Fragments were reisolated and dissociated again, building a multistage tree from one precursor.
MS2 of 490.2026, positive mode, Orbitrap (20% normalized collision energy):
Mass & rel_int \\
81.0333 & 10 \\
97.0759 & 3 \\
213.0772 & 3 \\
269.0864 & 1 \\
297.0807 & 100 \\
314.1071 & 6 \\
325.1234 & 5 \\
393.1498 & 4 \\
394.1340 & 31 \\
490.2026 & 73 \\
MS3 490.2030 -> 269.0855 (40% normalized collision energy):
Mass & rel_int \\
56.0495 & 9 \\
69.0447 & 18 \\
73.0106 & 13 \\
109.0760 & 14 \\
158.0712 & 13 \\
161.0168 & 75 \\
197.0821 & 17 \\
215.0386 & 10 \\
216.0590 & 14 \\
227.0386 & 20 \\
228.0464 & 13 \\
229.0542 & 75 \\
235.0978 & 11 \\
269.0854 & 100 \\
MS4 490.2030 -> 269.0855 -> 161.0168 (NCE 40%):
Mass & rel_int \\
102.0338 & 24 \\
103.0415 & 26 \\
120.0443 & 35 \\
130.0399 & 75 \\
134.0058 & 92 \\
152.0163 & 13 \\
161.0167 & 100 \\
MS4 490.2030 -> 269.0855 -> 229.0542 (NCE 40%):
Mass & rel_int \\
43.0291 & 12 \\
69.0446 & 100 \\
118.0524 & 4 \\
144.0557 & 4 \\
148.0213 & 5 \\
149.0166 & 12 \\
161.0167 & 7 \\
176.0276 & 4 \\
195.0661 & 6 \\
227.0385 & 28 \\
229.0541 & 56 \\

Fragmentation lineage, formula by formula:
C25H28N7O2S+ -(C11H15N3O2)-> C14H13N4S+ -(C3H4)-> C11H9N4S+
ADDUCT: [M+H]+
FORMULA: C25H27N7O2S
SMILES: CCC(Sc1nc2ccccc2c2nc(CCn3nc(C)cc3C)nn12)C(=O)NCc1ccco1
